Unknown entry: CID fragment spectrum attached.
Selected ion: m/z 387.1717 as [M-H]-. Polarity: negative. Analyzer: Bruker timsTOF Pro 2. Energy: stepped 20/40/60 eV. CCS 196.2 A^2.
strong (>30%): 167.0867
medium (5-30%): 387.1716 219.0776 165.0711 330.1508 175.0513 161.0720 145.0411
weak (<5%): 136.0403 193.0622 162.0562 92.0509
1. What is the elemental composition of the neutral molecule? C24H24N2O3
2. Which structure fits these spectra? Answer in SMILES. CC(NC(=O)c1ccccc1OCC(N)=O)C(c1ccccc1)c1ccccc1
